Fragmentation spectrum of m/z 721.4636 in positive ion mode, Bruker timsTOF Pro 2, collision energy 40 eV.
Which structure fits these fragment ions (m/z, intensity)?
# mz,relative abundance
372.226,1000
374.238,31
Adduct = [2M+Na]+
Formula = C19H31N3O3
Precursor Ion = C38H62N6NaO6+
Fragments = 372.226 C19H31N3NaO3+
